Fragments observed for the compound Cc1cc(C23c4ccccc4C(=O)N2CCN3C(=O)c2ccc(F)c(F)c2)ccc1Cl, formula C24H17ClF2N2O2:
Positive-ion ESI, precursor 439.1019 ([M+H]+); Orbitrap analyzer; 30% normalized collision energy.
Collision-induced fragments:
141.0146 6 [C7H3F2O+]
184.0570 100 [C9H8F2NO+]
256.0526 45 [C15H11ClNO+]
335.0637 5
